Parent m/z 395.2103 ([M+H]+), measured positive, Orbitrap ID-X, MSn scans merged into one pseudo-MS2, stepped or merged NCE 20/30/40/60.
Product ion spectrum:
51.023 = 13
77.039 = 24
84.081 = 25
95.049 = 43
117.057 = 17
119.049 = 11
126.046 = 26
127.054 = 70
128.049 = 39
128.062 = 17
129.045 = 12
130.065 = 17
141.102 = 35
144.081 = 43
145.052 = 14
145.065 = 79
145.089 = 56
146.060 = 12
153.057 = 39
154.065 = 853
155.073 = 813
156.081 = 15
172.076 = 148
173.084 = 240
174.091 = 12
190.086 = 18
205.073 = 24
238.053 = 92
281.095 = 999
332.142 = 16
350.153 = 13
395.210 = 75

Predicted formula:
C19H30N4O3S
SMILES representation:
CNC1CCCN(C(=O)c2cc(S(=O)(=O)N(C)C)ccc2N2CCCC2)C1
